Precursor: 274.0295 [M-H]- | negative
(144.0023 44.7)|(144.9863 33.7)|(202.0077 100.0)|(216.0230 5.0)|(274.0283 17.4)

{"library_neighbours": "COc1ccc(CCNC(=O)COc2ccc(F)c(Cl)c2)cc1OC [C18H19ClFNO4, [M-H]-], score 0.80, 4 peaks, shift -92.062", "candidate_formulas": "C11H11ClFNO4 (+2.6 ppm), C9H7F6NO2 (-4.8 ppm), C12H9F4NS (-8.8 ppm), C9H11Cl2N5O (+9.9 ppm); 43 CHNOPSFCl formulas within 10 ppm", "formula": "C11H11ClFNO4", "smiles": "O=C(O)CCNC(=O)COc1ccc(F)c(Cl)c1", "name": "3-[2-(3-chloro-4-fluorophenoxy)acetamido]propanoic acid", "instrument": "Bruker timsTOF Pro 2", "collision_energy": "20 eV", "ccs": "160.7"}
